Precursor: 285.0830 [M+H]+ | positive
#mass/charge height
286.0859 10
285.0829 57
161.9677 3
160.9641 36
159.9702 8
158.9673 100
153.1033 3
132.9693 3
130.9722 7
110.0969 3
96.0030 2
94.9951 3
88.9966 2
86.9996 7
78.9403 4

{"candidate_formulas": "C13H17ClN2OS (+2.5 ppm), C13H11F3N2O2 (-5.4 ppm), C16H13FN2S (-9.2 ppm), C10H21ClN2OS2 (-9.4 ppm); 43 CHNOPSFCl formulas within 10 ppm", "formula": "C13H17ClN2OS", "precursor_ion": "C13H18ClN2OS+", "fragments": "158.9673 C6H4ClOS+, 130.9722 C5H4ClS+, 94.9951 C5H3S+", "smiles": "Cc1csc(C(=O)N2CCCC3CNCC32)c1Cl", "instrument": "Bruker timsTOF Pro 2", "collision_energy": "stepped 20/40/60 eV", "ccs": "162.9"}
